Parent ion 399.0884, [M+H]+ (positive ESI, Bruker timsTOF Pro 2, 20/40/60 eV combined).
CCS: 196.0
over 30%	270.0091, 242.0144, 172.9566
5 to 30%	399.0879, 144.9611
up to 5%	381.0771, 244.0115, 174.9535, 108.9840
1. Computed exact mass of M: 398.0800
2. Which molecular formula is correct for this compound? C18H20Cl2N2O4
3. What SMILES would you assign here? C1(NC(=O)C2CCCN2C(=O)c2cc(Cl)cc(Cl)c2)CCC(C(=O)O)C1
4. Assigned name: (1R,3S)-3-[1-(3,5-dichlorobenzoyl)pyrrolidine-2-amido]cyclopentane-1-carboxylic acid
